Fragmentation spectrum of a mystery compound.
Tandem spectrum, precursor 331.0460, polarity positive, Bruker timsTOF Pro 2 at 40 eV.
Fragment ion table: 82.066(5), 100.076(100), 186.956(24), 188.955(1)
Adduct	[M+H]+
Formula	C13H16BrFN2O2
Smiles	CC1OCCNC1C(=O)NCc1ccc(F)cc1Br
